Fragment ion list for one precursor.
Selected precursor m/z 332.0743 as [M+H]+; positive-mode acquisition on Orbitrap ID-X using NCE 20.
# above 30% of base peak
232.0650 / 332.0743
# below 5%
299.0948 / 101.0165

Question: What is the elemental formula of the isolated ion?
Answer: C13H14N7S2+
Question: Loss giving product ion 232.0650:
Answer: C3H4N2S
Question: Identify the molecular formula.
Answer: C13H13N7S2
Question: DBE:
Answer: 11
Question: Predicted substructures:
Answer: aniline nitrogen; thioether; benzene ring
Question: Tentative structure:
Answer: Cc1nnc(SCc2nc(N)nc(Nc3ccccc3)n2)s1
